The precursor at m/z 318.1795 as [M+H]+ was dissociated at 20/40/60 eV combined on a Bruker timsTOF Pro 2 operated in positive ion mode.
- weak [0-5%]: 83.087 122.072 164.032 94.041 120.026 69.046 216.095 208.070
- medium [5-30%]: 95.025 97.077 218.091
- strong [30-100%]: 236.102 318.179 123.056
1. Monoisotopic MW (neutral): 317.1715
2. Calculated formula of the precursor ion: C15H23F3N3O+
3. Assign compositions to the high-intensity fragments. 236.102 C9H13F3N3O+; 218.091 C9H11F3N3+; 123.056 C6H7N2O+; 97.077 C5H9N2+; 95.025 C4H3N2O+
4. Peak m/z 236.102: C9H13F3N3O+
5. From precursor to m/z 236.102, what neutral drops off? C6H10
6. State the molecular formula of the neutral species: C15H22F3N3O
7. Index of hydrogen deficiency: 5
8. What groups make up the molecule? amide, pyrazole, trifluoromethyl
9. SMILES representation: CCn1cc(C(=O)N(CCC(F)(F)F)C2CCCCC2)cn1
